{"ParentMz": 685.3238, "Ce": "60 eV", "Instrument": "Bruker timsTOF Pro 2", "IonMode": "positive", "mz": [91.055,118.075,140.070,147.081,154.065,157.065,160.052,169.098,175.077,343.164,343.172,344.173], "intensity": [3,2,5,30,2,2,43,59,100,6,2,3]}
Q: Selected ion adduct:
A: [2M+H]+
Q: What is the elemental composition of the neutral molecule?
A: C19H22N2O4
Q: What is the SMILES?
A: COCc1cc(C2CN(C(=O)C3CC3c3ccccc3OC)C2)no1
